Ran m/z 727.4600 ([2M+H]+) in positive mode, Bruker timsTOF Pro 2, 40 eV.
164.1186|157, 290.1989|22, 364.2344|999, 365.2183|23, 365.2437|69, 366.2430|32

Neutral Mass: 363.2270
Formula: C18H29N5O3
Precursor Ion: C36H59N10O6+
Smiles: CCOCC(=O)N1CCN(C2CCCN(c3cc(C)nn3C)C2=O)CC1
Name: 1-(1,3-dimethyl-1H-pyrazol-5-yl)-3-[4-(2-ethoxyacetyl)piperazin-1-yl]piperidin-2-one
